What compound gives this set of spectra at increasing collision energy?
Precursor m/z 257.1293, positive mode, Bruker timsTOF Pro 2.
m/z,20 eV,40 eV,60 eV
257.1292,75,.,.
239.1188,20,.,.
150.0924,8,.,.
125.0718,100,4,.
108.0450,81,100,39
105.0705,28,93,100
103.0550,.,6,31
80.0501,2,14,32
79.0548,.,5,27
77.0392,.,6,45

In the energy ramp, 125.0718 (C6H9N2O+) starts as the base peak and 105.0705 (C8H9+) ends as it.
Adduct: [M+H]+
Formula: C15H16N2O2
Smiles: Cc1cccc(CC(=O)NCc2ncccc2O)c1
